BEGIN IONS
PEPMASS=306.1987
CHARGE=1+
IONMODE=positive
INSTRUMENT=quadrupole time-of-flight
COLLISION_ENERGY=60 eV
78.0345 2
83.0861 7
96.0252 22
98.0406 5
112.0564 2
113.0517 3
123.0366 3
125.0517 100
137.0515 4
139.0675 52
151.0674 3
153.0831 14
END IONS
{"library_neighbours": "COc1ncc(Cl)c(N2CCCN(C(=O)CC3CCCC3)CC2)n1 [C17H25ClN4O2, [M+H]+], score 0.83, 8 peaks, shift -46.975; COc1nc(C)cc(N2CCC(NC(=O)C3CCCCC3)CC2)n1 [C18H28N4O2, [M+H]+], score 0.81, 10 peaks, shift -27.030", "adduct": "[M+H]+", "formula": "C17H24FN3O", "smiles": "c1cc(F)nc(N2CCCN(C(=O)CC3CCCC3)CC2)c1"}
